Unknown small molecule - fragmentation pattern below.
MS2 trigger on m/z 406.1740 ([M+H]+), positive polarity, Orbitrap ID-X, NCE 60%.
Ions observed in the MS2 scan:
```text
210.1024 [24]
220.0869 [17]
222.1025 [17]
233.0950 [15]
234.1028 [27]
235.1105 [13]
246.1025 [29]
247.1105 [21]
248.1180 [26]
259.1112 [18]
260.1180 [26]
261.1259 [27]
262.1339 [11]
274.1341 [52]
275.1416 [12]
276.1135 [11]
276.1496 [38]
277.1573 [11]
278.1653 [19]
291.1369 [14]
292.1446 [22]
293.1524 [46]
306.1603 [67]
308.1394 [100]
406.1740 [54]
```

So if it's [M+H]+, the molecule itself is 406.1740 - 1.0073 = 405.1667 Da.
formula_candidates=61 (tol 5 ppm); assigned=C21H22F3N3O2; error=+0.8 ppm; rdbe=11
With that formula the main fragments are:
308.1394 C18H18N3O2+, loss of C3H5F3
306.1603 C19H20N3O+, loss of C2H3F3O
276.1496 C18H18N3+, loss of C3H5F3O2
274.1341 C18H16N3+, loss of C3H7F3O2
260.1180 C17H14N3+, loss of C4H9F3O2
246.1025 C16H12N3+, loss of C5H11F3O2
234.1028 C15H12N3+, loss of C6H11F3O2
Fragment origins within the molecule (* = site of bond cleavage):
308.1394 *OCc1cc(-c2c(C#N)c(N)nc3c2CCCCC3)ccc1O*
306.1603 *Cc1cc(-c2c(C#N)c(N)nc3c2CCCCC3)ccc1OC
276.1496 *Cc1cc(-c2c(C#N)c(N)nc3c2CCCCC3)ccc1*
274.1341 *Cc1cc(-c2c(C#N)c(N)nc3c2CCCCC3)ccc1*
Structure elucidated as COc1ccc(-c2c(C#N)c(N)nc3c2CCCCC3)cc1COCC(F)(F)F; its formula is C21H22F3N3O2.
